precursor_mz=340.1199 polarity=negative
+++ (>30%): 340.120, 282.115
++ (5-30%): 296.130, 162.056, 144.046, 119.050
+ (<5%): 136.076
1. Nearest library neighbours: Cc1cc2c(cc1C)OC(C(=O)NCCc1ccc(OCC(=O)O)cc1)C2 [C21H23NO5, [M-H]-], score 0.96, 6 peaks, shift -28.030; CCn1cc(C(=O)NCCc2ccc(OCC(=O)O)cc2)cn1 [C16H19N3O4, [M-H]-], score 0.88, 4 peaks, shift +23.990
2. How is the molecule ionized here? [M-H]-
3. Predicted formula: C19H19NO5
4. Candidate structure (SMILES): O=C(O)COc1ccc(CCNC(=O)C2Cc3ccccc3O2)cc1
5. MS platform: Bruker timsTOF Pro 2
6. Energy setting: stepped 20/40/60 eV
7. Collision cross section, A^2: 178.1
